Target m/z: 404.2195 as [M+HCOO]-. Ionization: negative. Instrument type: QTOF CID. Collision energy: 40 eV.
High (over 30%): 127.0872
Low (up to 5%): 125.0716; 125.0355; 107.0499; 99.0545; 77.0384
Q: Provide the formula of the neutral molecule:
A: C20H29N3O3
Q: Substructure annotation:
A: amide, urea, benzene ring, pyrrolidine
Q: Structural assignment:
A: O(Cc1ccccc1)C1CC(NC(=O)N2CCCC2C(=O)NC)C1(C)C
Q: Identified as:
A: N1-[3-(benzyloxy)-2,2-dimethylcyclobutyl]-N2-methylpyrrolidine-1,2-dicarboxamide
